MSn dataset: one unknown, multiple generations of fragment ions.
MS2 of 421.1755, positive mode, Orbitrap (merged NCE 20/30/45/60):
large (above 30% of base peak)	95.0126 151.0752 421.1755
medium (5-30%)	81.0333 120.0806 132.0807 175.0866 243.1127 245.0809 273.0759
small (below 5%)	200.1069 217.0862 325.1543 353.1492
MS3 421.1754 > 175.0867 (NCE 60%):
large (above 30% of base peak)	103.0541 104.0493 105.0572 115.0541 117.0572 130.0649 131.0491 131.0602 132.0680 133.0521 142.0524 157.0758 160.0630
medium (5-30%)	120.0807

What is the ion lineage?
C24H25N2O5+ -(C14H14O4)-> C10H11N2O+
{"adduct": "[M+H]+", "formula": "C24H24N2O5", "smiles": "COc1ccc(CC(=O)Nc2ccc3c(c2)CN(C(=O)c2ccco2)CC3)cc1OC"}
